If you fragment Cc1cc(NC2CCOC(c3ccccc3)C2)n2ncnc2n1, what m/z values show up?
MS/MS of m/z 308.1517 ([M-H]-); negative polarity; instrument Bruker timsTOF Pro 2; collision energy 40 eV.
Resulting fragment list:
abundant | 148.063,174.079
less abundant | 83.037,107.036,120.043,147.055,147.067,308.151
low abundance | 106.042,119.051
Collision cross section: 180.8
